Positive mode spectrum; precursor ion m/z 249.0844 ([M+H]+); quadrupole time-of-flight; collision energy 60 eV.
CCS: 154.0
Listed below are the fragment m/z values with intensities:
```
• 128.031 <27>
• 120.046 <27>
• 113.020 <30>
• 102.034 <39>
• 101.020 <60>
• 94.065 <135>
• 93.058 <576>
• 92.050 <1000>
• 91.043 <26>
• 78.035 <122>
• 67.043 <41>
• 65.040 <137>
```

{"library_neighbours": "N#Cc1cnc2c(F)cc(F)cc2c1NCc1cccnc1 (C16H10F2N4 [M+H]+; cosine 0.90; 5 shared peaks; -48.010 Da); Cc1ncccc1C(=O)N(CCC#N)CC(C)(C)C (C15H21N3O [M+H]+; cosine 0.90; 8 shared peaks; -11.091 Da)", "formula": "C13H10F2N2O", "smiles": "Cc1ncccc1C(=O)Nc1cccc(F)c1F"}
